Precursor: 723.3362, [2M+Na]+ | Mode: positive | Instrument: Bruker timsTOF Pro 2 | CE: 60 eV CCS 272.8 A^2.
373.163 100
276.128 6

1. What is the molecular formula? C20H22N4O2
2. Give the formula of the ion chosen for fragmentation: C40H44N8NaO4+
3. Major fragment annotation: 373.163 C20H22N4NaO2+
